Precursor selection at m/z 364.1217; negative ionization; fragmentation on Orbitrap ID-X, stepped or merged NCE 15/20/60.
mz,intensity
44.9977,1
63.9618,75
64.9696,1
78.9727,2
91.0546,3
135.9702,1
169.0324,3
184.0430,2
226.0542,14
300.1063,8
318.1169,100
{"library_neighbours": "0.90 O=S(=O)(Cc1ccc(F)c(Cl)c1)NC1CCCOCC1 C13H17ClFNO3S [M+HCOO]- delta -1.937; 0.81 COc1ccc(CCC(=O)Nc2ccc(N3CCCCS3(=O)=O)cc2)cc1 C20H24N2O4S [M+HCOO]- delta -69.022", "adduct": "[M+HCOO]-", "formula": "C17H21NO3S", "precursor_ion": "C18H22NO5S-", "fragments": "318.1169 C17H20NO3S-; 300.1063 C17H18NO2S-; 226.0542 C10H12NO3S-; 63.9618 O2S-", "neutral_losses": "CH2O2 (formic acid from the adduct) to 318.1169", "smiles": "Cc1cccc(CS(=O)(=O)NCC(O)Cc2ccccc2)c1"}
